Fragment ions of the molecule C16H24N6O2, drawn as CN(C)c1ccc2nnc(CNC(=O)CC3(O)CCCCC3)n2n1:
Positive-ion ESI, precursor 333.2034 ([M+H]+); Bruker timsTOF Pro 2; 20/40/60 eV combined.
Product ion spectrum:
strong (>30%): 176.094 193.120 315.193
medium (5-30%): 333.204 164.094 93.045 95.086
weak (<5%): 121.051
CCS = 182.0
